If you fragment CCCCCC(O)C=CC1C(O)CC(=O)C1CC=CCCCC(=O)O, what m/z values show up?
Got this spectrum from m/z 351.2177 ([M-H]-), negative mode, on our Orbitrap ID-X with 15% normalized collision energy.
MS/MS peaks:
LARGE, > 30 % at m/z 333.2058 [C20H29O4-]; 315.1953 [C20H27O3-]; 271.2055 [C19H27O-].
MEDIUM, 5–30 % at m/z 351.2163 [C20H31O5-]; 233.1172 [C14H17O3-]; 189.1275 [C13H17O-].
